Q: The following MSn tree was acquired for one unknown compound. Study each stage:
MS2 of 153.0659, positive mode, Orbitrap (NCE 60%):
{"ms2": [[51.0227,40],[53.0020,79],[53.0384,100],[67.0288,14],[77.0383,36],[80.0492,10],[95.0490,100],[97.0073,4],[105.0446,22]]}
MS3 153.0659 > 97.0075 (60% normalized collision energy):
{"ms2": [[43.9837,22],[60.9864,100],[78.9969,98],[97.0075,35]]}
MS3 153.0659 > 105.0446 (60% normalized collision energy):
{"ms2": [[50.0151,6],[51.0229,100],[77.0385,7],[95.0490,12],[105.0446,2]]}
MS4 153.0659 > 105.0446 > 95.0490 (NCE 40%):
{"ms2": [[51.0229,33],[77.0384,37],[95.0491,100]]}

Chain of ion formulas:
C7H9N2O2+ -(CH4O2)-> C6H5N2+
{"adduct": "[M+H]+", "formula": "C7H8N2O2", "smiles": "O=C(O)c1cc(C2CC2)[nH]n1"}
